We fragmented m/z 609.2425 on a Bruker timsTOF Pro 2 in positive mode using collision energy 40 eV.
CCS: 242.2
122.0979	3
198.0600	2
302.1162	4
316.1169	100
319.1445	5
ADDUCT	[2M+Na]+
FORMULA	C15H19NO5
PRECURSOR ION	C30H38N2NaO10+
SMILES	c12ccc(C(=O)NCC(C)CC(=O)O)cc1OCCCO2
NAME	4-[(3,4-dihydro-2H-1,5-benzodioxepin-7-yl)formamido]-3-methylbutanoic acid
